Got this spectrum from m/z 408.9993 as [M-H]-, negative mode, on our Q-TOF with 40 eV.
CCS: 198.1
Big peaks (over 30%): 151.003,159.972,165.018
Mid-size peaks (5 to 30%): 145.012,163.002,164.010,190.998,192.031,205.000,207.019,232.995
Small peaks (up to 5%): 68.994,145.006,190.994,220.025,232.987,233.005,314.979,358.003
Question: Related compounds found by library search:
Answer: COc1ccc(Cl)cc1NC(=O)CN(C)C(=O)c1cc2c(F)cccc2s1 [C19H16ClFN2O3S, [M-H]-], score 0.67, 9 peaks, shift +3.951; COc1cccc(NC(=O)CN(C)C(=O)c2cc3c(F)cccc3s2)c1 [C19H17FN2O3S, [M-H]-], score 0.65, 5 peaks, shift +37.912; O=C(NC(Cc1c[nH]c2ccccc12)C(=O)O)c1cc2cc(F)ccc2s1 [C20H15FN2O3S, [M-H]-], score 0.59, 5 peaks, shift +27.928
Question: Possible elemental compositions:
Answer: C18H13Cl2FN2O2S (+1.7 ppm), C18H15ClO5S2 (+4.0 ppm), C19H5ClF6N2 (+5.0 ppm), C15H13ClF2O7S (+6.6 ppm), C14H13F2O8PS (+7.1 ppm); 286 CHNOPSFCl formulas within 10 ppm
Question: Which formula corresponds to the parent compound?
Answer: C18H13Cl2FN2O2S
Question: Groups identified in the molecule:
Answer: amide; benzene ring; thiophene; aryl fluoride; aryl chloride
Question: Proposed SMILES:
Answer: CN(CC(=O)Nc1c(Cl)cccc1Cl)C(=O)c1cc2c(F)cccc2s1
Question: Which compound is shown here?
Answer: N-(2,6-dichlorophenyl)-2-[1-(4-fluoro-1-benzothiophen-2-yl)-N-methylformamido]acetamide
